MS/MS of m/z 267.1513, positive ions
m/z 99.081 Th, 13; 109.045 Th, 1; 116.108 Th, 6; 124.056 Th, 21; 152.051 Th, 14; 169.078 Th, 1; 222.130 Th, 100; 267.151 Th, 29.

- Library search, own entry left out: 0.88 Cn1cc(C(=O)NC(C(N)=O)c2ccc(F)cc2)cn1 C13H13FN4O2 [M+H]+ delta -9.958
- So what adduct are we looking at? [M+H]+
- Mass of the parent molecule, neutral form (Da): 266.1431
- Which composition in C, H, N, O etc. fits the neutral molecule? C14H19FN2O2
- Major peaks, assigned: 222.130 C13H17FNO+; 152.051 C8H7FNO+; 124.056 C7H7FN+; 116.108 C6H14NO+; 99.081 C6H11O+
- Which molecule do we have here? 2-(4-fluorophenyl)-2-{[1-(oxolan-2-yl)ethyl]amino}acetamide
- Predicted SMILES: CC(NC(C(N)=O)c1ccc(F)cc1)C1CCCO1
- MS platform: Bruker timsTOF Pro 2
- Which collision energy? 20 eV
- Collision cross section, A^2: 158.9
